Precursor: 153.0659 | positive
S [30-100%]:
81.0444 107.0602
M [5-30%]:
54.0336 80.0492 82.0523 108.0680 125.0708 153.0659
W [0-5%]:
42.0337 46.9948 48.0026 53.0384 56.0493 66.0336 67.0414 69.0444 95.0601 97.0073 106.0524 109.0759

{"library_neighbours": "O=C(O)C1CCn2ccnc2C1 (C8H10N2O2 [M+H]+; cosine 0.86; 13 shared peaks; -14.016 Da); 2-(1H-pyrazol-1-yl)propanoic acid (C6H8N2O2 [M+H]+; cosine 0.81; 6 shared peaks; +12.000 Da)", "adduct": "[M+H]+", "neutral_mass": "152.0586", "formula": "C7H8N2O2", "precursor_ion": "C7H9N2O2+", "fragments": "107.0602 C6H7N2+, 82.0523 C4H6N2+, 81.0444 C4H5N2+", "neutral_losses": "CH2O2 (formic acid (or H2O + CO)) to 107.0602", "smiles": "O=C(O)C1CCc2nccn21", "instrument": "Orbitrap ID-X", "collision_energy": "NCE 60"}
